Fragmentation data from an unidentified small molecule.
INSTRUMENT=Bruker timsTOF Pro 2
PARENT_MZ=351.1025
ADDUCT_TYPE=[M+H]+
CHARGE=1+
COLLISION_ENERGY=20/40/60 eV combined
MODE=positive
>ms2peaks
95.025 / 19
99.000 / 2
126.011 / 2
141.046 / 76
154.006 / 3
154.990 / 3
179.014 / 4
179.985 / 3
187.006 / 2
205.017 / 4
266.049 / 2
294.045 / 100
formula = C16H16ClFN4O2
smiles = O=C(Nc1ccc(Cl)c(C(=O)NC2CC2)c1)c1cnn(CCF)c1
